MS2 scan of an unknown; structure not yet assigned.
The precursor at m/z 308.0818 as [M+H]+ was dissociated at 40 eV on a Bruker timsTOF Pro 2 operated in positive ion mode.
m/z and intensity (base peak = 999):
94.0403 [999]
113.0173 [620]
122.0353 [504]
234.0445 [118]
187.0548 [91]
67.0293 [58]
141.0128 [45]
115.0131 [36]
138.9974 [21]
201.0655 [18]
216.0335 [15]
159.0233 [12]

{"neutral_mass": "307.0739", "precursor_ion": "C12H14N5O3S+", "fragments": "234.0445 C9H8N5OS+, 187.0548 C7H11N2O2S+, 122.0353 C5H4N3O+, 113.0173 C4H5N2S+, 94.0403 C4H4N3+", "neutral_losses": "C3H6O2 (C3H6O2 (methyl acetate or propionic acid)) to 234.0445", "formula": "C12H13N5O3S", "rdbe": "9", "groups": "ester, amide, aniline nitrogen, thiazole", "smiles": "s1cc(CC(=O)OCC)nc1NC(=O)c1nccnc1N"}
